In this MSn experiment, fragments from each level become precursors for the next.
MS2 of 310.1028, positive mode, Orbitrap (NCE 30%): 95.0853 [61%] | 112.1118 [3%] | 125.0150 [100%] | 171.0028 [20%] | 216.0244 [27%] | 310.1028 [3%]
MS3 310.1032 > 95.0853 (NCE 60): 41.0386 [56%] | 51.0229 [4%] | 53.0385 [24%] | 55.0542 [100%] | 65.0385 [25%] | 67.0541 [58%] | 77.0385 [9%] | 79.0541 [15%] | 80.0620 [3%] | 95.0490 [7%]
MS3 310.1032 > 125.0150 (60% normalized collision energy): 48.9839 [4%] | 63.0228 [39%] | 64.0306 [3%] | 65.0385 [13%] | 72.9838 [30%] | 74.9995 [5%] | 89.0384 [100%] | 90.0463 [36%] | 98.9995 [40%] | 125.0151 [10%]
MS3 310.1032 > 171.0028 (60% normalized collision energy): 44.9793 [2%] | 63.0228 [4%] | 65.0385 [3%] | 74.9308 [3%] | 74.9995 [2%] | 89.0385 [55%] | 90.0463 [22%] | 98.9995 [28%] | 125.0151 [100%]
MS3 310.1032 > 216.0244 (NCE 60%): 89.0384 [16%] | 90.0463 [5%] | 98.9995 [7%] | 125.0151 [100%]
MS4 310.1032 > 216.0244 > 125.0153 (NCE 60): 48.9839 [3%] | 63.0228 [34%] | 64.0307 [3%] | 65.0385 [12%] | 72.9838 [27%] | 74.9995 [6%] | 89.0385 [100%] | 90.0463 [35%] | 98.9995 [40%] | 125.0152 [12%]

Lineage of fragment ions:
C16H21ClNOS+ -(C9H10ClNOS)-> C7H11+
C16H21ClNOS+ -(C9H15NOS)-> C7H6Cl+
C16H21ClNOS+ -(C8H13NO)-> C8H8ClS+
C16H21ClNOS+ -(C7H10)-> C9H11ClNOS+ -(C2H5NOS)-> C7H6Cl+
Which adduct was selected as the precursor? [M+H]+. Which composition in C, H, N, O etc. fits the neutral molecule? C16H20ClNOS. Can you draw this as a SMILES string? C12CCC(C1)C(NC(=O)CSCc1ccccc1Cl)C2.
